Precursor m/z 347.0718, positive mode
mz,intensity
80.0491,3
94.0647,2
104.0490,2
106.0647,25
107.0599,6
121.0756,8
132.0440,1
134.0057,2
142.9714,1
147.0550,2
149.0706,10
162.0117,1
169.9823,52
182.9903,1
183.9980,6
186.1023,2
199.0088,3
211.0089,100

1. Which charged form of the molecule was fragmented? [M+H]+
2. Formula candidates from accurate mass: C16H14F4O2S (-1.6 ppm), C11H20FO7PS (-1.8 ppm), C14H8F6N4 (-2.3 ppm), C22H7FN4 (-2.7 ppm), C16H15ClN4OS (-2.8 ppm); 59 CHNOPSFCl formulas within 5 ppm
3. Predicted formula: C16H15ClN4OS
4. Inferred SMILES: CN(CC(=O)NCc1ccncc1)c1nc2c(Cl)cccc2s1
5. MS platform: Orbitrap ID-X
6. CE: NCE 60
